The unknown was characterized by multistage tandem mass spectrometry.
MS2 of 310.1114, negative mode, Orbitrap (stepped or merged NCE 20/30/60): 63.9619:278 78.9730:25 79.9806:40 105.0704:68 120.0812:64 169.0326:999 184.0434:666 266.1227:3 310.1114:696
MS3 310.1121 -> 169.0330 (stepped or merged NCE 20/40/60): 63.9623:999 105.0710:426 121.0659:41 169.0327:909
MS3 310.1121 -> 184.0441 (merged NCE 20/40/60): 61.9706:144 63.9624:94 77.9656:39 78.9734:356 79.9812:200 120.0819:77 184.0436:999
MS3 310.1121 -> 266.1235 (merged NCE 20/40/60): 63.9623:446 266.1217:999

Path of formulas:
C15H20NO4S- -(C7H11NO2)-> C8H9O2S-
C15H20NO4S- -(C7H10O2)-> C8H10NO2S-
C15H20NO4S- -(CO2)-> C14H20NO2S-
Precursor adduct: [M-H]-. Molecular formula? C15H21NO4S. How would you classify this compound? Benzenesulfonamides. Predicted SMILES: Cc1ccc(C)c(S(=O)(=O)NC2(C(=O)O)CCCCC2)c1.
